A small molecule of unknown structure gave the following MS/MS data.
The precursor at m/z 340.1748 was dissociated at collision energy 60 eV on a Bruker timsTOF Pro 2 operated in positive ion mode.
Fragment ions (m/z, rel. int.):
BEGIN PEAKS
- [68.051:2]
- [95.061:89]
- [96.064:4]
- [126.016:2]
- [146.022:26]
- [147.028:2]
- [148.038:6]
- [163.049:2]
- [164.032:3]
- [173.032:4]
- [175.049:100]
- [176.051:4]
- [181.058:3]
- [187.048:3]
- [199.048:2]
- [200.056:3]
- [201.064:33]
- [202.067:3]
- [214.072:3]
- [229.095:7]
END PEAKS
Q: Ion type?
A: [M+H]+
Q: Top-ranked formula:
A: C16H20F3N5
Q: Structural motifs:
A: secondary amine, aniline nitrogen, pyridine, piperidine, pyrazole, trifluoromethyl
Q: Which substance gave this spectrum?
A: N-[(3-methyl-1H-pyrazol-4-yl)methyl]-1-[5-(trifluoromethyl)pyridin-2-yl]piperidin-4-amine
Q: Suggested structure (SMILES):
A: Cc1n[nH]cc1CNC1CCN(c2ccc(C(F)(F)F)cn2)CC1
